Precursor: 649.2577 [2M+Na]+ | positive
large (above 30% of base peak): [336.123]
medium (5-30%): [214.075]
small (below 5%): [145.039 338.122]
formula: C16H16FN5O
fragments: 336.123 C16H16FN5NaO+, 214.075 C10H10FN3Na+
groups: amide; benzene ring; pyrazole; aryl fluoride
smiles: Cc1cc(CC(=O)Nc2cc(C)n(-c3cccc(F)c3)n2)n[nH]1
instrument: Bruker timsTOF Pro 2
collision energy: 60 eV
ccs: 246.6
